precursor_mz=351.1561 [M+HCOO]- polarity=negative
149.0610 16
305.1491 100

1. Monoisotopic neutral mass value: 306.1580
2. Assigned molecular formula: C16H22N2O4
3. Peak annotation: 149.0610 C9H9O2-
4. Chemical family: Cinnamic acids and derivatives / Hydroxycinnamic acids and derivatives
5. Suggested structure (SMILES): COc1cc(C=CC(=O)NCCCCNC(C)=O)ccc1O
6. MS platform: Orbitrap ID-X
7. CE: NCE 20
